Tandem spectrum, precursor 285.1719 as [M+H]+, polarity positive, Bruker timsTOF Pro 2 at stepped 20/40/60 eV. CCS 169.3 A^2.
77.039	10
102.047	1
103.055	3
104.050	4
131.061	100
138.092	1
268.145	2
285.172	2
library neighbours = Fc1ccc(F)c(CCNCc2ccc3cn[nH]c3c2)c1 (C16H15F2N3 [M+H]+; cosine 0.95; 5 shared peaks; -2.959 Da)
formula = C16H20N4O
fragments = 131.061 C8H7N2+; 104.050 C7H6N+; 77.039 C6H5+
smiles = O=C1CCC(NCc2ccc3cn[nH]c3c2)C2(CCC2)N1
